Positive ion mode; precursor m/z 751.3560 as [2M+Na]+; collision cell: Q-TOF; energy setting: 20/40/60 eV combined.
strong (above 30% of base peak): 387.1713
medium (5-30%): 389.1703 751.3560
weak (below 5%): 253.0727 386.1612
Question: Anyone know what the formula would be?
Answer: C19H28N2O3S
Question: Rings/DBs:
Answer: 7
